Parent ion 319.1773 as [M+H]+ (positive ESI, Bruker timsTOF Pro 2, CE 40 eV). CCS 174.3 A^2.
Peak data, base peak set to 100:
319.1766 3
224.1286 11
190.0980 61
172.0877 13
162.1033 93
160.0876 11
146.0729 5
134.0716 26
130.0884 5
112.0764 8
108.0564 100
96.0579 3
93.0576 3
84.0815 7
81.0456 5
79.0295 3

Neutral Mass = 318.1692
Precursor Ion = C16H23N4O3+
Diagnostic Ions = 84.0815 = tetrahydropyridinium (piperidine type)
Formula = C16H22N4O3
Rdbe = 8
Name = 3-methyl-1-[1-(pyrazin-2-yl)piperidine-4-carbonyl]pyrrolidine-3-carboxylic acid
Smiles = CC1(C(=O)O)CCN(C(=O)C2CCN(c3cnccn3)CC2)C1
